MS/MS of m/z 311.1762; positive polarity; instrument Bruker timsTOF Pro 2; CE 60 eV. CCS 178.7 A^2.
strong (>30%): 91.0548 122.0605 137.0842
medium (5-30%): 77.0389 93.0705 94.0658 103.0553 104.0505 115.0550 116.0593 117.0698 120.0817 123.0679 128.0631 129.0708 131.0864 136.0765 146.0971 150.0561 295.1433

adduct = [M+H]+
formula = C19H22N2O2
fragments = 137.0842 C8H11NO+, 122.0605 C7H8NO+, 91.0548 C7H7+
groups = amide, benzene ring, pyridine, pyrrolidine
smiles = CC(C)c1cc(C(=O)N2CCC(c3ccccc3)C2)cc(O)n1
